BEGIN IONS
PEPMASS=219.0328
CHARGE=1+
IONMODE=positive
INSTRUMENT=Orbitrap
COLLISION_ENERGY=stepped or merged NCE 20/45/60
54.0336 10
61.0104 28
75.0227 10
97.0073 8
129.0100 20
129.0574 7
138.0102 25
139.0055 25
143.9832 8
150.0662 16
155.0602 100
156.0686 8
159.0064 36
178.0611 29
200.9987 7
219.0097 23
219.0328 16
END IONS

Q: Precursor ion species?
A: [M+H-H2O]+
Q: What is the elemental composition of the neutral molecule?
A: C11H9ClN2O2
Q: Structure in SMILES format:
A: Cc1cn(-c2ccccc2Cl)nc1C(=O)O
